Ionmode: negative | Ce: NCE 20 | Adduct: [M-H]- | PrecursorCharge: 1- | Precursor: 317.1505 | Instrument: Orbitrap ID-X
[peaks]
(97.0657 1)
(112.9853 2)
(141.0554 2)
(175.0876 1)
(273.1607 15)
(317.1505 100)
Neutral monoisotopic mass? 318.1580
Annotated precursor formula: C17H21N2O4-
Write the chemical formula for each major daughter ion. 273.1607 C16H21N2O2-
m/z 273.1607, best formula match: C16H21N2O2-
Neutral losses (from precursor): CO2 (carbon dioxide) to 273.1607
Empirical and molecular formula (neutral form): C17H22N2O4
Anyone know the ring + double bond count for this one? 8
What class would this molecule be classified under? Indoles and derivatives
Predicted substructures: carboxylic acid; amide; benzene ring
Annotated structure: CC(=O)N1CCc2cc(NC(=O)CC(C)(C)CC(=O)O)ccc21
So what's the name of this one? 5-[(1-acetyl-2,3-dihydro-1H-indol-5-yl)amino]-3,3-dimethyl-5-oxopentanoic acid
